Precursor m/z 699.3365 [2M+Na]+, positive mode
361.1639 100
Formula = C19H22N4O2
Instrument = Bruker timsTOF Pro 2
Collision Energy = 40 eV
Ccs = 257.4
